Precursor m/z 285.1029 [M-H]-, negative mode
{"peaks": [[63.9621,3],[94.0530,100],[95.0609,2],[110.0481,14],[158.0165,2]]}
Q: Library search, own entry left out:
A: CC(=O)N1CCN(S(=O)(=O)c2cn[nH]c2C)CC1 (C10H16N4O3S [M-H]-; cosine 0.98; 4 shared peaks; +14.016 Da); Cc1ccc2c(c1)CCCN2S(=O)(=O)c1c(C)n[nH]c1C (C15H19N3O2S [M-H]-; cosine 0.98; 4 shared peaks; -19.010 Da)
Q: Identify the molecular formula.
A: C11H18N4O3S
Q: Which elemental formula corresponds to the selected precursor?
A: C11H17N4O3S-
Q: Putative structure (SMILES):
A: CC(=O)N1CCN(S(=O)(=O)c2c(C)n[nH]c2C)CC1
Q: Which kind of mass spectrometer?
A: Bruker timsTOF Pro 2
Q: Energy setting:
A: 60 eV
Q: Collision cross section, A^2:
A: 164.2
